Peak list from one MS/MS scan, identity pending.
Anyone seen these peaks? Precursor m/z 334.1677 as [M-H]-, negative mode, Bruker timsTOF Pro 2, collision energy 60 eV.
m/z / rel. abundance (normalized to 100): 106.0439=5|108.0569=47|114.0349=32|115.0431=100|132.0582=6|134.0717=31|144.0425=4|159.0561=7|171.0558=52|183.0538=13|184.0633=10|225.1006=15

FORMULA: C19H21N5O
SMILES: C1CN(C(=O)c2ccc3cc[nH]c3c2)CCC1Nc1ccc(C)nn1
NAME: N-[1-(1H-indole-6-carbonyl)piperidin-4-yl]-6-methylpyridazin-3-amine
